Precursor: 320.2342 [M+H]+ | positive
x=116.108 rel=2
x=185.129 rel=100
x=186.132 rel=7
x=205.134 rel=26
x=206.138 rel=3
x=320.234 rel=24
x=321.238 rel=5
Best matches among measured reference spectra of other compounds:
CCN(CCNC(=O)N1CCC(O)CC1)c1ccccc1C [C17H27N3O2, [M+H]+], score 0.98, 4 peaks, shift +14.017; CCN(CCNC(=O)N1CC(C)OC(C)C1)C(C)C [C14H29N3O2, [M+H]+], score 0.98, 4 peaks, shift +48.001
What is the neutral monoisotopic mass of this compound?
319.2260
Formula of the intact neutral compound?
C18H29N3O2
Predicted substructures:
alcohol, aniline nitrogen, urea, benzene ring, pyrrolidine
So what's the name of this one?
(3S,4S)-N-{2-[ethyl(2-methylphenyl)amino]ethyl}-3-(hydroxymethyl)-4-methylpyrrolidine-1-carboxamide
Any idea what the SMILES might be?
CCN(CCNC(=O)N1CC(C)C(CO)C1)c1ccccc1C
MS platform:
Bruker timsTOF Pro 2
Collision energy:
20 eV
Collision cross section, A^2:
180.8
